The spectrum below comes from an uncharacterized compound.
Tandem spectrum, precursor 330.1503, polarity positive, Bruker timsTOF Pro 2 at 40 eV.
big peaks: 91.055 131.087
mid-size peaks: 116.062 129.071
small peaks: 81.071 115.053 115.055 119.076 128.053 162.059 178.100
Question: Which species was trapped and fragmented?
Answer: [M+Na]+
Question: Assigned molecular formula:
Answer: C17H25NO2S
Question: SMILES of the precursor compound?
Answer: O=S(=O)(CC1CCCCC1)NC(c1ccccc1)C1CC1
Question: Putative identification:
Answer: 1-cyclohexyl-N-[cyclopropyl(phenyl)methyl]methanesulfonamide
